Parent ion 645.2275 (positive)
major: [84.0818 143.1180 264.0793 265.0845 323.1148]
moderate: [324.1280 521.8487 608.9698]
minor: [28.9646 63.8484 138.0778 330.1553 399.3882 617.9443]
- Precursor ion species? [2M+H]+
- Neutral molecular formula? C14H18N4O3S
- Which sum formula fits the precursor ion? C28H37N8O6S2+
- Main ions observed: 143.1180 C7H15N2O+; 84.0818 C5H10N+
- What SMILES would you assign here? CNC(=O)C1CCCCN1S(=O)(=O)c1c[nH]c2ncccc12
- Instrument: Bruker timsTOF Pro 2
- Collision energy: 40 eV
- Collision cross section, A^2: 234.0
